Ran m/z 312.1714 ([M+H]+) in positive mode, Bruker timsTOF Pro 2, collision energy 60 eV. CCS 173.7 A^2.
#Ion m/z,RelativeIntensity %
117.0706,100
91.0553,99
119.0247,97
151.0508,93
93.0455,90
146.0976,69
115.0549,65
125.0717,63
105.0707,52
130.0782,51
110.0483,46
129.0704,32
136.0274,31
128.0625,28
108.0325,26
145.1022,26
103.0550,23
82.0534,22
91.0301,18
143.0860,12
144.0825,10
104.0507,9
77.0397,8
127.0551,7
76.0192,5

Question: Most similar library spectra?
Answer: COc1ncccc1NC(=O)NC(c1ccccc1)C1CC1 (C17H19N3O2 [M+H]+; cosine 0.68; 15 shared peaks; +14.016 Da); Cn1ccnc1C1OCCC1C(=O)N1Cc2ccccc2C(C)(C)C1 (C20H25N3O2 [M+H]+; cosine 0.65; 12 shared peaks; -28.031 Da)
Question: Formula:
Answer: C18H21N3O2
Question: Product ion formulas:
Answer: 119.0247 C6H3N2O+; 117.0706 C9H9+; 91.0553 C7H7+
Question: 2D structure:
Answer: COc1cc(NC(=O)N2CCCC2(C)c2ccccc2)ccn1
